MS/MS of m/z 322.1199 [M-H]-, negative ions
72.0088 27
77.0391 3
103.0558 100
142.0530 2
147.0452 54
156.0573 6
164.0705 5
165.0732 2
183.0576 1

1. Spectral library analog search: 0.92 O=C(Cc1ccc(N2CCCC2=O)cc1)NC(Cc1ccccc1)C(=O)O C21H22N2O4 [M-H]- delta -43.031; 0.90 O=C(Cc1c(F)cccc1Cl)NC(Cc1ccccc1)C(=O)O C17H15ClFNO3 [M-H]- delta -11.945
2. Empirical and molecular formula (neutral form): C18H17N3O3
3. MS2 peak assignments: 147.0452 C9H7O2-, 103.0558 C8H7-, 72.0088 C2H2NO2-
4. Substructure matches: carboxylic acid; amide; benzene ring; pyridine; imidazole
5. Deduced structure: O=C(Cc1cn2ccccc2n1)NC(Cc1ccccc1)C(=O)O
6. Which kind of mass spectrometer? Bruker timsTOF Pro 2
7. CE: 60 eV
8. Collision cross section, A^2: 178.6
